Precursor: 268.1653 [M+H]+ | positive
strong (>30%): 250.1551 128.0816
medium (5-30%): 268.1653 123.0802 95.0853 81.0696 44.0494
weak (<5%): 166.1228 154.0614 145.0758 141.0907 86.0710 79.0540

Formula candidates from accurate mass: C11H23F2N3S (-0.2 ppm), C13H21N3O3 (-1.0 ppm), C8H22ClN7O (+2.2 ppm), C7H22N7O2P (+2.9 ppm)
Deduce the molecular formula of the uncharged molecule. C13H21N3O3
Label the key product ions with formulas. 250.1551 C13H20N3O2+; 128.0816 C5H10N3O+; 123.0802 C8H11O+; 95.0853 C7H11+; 44.0494 C2H6N+
Neutral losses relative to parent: H2O (water) to 250.1551
List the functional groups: amide, alcohol
Can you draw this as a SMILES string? Cc1nc(CN(C)C(=O)CC2CCCCC2O)no1
Instrument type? Orbitrap ID-X
CE: NCE 20
